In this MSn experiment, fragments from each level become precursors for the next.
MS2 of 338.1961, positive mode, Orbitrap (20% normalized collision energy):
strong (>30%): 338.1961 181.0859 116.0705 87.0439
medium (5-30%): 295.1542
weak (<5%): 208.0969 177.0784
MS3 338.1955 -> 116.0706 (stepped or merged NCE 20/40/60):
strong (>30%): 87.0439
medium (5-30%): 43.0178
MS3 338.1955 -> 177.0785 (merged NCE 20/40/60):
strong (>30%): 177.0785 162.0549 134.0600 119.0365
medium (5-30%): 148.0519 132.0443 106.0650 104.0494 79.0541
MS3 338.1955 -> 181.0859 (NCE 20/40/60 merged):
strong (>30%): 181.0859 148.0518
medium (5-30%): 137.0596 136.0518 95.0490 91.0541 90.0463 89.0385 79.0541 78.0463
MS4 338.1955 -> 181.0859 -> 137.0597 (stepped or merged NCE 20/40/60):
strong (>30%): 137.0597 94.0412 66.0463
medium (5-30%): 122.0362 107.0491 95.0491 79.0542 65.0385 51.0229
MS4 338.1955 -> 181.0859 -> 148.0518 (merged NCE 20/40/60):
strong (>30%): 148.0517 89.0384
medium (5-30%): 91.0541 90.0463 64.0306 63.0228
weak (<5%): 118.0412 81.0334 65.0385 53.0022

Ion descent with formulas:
C18H28NO5+ -(C13H18O3)-> C5H10NO2+
C18H28NO5+ -(C8H17O3)-> C10H11NO2+
C18H28NO5+ -(C8H15NO2)-> C10H13O3+ -(C2H4O)-> C8H9O2+
C18H28NO5+ -(C8H15NO2)-> C10H13O3+ -(CH5O)-> C9H8O2+
Give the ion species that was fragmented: [M+H]+
From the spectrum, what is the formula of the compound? C18H27NO5
Enter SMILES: COc1cc(C2NCCC3(OCCO3)C2(C)C)cc(OC)c1OC
Putative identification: 6,6-dimethyl-7-(3,4,5-trimethoxyphenyl)-1,4-dioxa-8-azaspiro[4.5]decane
